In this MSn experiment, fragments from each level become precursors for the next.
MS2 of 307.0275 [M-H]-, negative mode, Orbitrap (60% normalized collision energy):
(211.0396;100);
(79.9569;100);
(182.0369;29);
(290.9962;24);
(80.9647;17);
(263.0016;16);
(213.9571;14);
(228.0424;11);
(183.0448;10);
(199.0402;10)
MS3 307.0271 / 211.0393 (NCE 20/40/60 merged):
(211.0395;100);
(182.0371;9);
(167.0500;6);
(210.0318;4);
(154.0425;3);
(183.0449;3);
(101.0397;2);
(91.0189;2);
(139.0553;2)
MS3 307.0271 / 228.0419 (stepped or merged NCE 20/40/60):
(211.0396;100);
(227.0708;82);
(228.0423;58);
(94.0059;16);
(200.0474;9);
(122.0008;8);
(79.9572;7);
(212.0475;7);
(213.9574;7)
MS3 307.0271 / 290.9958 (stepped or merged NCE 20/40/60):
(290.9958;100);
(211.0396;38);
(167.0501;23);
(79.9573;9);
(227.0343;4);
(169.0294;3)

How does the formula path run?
C14H11O6S-, minus CH4O3S gives C13H7O3-
C14H11O6S-, minus CH4 gives C13H7O6S-
Formula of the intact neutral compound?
C14H12O6S
Structure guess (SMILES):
COc1cc(O)c(C(=O)c2ccccc2)cc1S(=O)(=O)O
Q: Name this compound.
Sulisobenzone
